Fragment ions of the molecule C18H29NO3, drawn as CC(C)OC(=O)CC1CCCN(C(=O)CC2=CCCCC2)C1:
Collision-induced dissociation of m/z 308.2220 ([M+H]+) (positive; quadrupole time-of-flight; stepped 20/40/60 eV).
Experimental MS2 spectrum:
- S 30-100%: 126.092 [C7H12NO+] 266.176 [C15H24NO3+] 308.223 [C18H30NO3+]
- M 5-30%: 81.071 [C6H9+] 95.086 [C7H11+] 123.081 [C8H11O+] 144.102 [C7H14NO2+] 186.150 [C10H20NO2+]
- W 0-5%: 79.055 [C6H7+] 80.050 [C5H6N+] 82.067 [C5H8N+] 83.050 [C5H7O+] 84.082 [C5H10N+] 85.066 [C5H9O+] 108.081 [C7H10N+] 109.065 [C7H9O+] 124.078 [C7H10NO+] 170.082 [C8H12NO3+]
